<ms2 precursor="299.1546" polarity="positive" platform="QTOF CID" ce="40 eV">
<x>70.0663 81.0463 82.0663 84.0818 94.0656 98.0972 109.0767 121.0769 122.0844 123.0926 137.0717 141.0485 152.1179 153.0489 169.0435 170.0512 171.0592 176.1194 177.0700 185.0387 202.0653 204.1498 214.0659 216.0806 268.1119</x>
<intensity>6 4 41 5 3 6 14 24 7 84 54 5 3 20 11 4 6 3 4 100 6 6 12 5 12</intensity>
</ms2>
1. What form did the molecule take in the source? [M+H]+
2. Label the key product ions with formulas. 268.1119 C12H18N3O2S+; 214.0659 C8H12N3O2S+; 185.0387 C7H9N2O2S+; 169.0435 C7H9N2OS+; 123.0926 C7H11N2+; 121.0769 C7H9N2+; 109.0767 C6H9N2+; 82.0663 C5H8N+
3. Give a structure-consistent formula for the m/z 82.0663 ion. C5H8N+
4. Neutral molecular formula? C13H22N4O2S
5. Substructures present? secondary amine, sulfonamide, pyrrolidine, imidazole
6. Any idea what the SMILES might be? CNCC1CCCN1S(=O)(=O)c1cn2c(n1)CCCC2
7. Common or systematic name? [(1-{5H,6H,7H,8H-imidazo[1,2-a]pyridine-2-sulfonyl}pyrrolidin-2-yl)methyl](methyl)amine
